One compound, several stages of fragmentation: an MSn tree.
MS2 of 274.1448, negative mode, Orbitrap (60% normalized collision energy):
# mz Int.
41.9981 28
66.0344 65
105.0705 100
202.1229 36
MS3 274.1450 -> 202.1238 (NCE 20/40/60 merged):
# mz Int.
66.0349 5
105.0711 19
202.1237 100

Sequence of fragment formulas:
C16H20NO3- -(C3H4O2)-> C13H16NO-
So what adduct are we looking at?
[M-H]-
Deduce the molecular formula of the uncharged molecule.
C16H21NO3
Structure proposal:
Cc1ccc(C(=O)N(CCC(=O)O)CC2CC2)cc1C
